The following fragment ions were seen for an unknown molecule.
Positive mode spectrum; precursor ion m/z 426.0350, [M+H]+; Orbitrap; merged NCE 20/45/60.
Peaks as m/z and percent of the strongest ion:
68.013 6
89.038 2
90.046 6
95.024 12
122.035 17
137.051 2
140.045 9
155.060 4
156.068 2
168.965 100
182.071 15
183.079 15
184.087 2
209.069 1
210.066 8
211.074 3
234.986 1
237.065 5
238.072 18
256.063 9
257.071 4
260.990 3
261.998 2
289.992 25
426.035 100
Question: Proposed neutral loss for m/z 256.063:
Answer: C7H7Br
Question: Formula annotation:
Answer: C19H13BrFN5O
Question: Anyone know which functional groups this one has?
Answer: aniline nitrogen, benzene ring, pyrimidine, aryl fluoride, aryl bromide
Question: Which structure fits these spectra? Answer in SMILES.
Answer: n1c(-c2ccccc2F)noc1-c1cncnc1NCc1ccccc1Br
